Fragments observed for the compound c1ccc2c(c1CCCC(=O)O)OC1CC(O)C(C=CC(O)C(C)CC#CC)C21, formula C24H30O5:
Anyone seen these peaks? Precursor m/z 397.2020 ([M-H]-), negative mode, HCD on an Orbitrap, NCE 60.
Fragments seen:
225.1272 100 C16H17O-
218.0938 14 C13H14O3-
209.0958 14 C15H13O-
196.0878 40 C14H12O-
187.0754 21 C12H11O2-
182.0725 28 C13H10O-
175.1113 15 C12H15O-
174.0677 18 C11H10O2-
173.0960 24 C12H13O-
170.0725 15 C12H10O-
159.0806 35 C11H11O-
146.0728 74 C10H10O-
135.0806 14 C9H11O-
69.0339 16 C4H5O-
59.0132 22 C2H3O2-
41.0027 18 C2HO-
